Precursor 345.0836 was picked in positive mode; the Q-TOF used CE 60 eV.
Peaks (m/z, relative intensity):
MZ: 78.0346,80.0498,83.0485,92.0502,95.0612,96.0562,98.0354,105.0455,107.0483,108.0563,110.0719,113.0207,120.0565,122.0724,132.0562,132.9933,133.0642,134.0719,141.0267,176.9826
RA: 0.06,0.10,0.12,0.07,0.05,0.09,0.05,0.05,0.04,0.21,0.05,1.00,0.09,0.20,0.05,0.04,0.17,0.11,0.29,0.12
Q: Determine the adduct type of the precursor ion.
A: [M+H]+
Q: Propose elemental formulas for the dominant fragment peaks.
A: 176.9826 C6H3F2O2S+, 113.0207 C6H3F2+, 83.0485 C5H7O+
Q: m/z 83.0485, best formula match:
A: C5H7O+
Q: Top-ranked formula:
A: C13H14F2N4O3S
Q: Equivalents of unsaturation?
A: 8
Q: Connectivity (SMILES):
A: O=S(=O)(NCC1CCC(c2ncn[nH]2)O1)c1cccc(F)c1F
